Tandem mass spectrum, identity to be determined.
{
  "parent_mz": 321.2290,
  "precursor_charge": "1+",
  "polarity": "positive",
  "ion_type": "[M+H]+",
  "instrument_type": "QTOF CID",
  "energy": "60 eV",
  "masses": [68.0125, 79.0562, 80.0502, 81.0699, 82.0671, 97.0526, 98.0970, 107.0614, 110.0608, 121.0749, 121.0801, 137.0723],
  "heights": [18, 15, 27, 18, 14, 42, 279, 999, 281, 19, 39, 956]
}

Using [M+H]+, the arithmetic 321.2290 - 1.0073 gives 320.2217 Da for M.
Of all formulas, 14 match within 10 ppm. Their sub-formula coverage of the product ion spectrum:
C17H28N4O2 +1.6 ppm, 99%
C14H29FN4O3 -2.0 ppm, 97%
C15H33N2O3P -3.6 ppm, 85%
Most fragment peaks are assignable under C17H28N4O2, so it is kept (+1.6 ppm, RDBE 6).
Major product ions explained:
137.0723 C7H9N2O+, loss of C10H20N2O
110.0608 C6H8NO+, loss of C11H21N3O
107.0614 C6H7N2+, loss of C11H22N2O2
98.0970 C6H12N+, loss of C11H17N3O2
Pieces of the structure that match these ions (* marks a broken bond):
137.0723 *Cc1n[nH]c2c1COCC2
110.0608 *C(*)CN1CCOCC1
Final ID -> C1CCN(Cc2n[nH]c3c2COCC3)C(CN2CCOCC2)C1 | C17H28N4O2
